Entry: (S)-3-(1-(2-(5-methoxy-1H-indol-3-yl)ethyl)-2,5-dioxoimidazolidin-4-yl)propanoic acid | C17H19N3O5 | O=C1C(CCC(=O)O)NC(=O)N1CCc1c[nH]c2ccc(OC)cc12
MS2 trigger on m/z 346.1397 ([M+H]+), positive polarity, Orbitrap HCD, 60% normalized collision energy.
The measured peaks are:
84.0439 30 C4H6NO+
115.0538 28 C9H7+
131.0725 127 C9H9N+
142.0647 39 C10H8N+
143.0725 244 C10H9N+
144.0803 57 C10H10N+
159.0673 723 C10H9NO+
174.0909 999 C11H12NO+
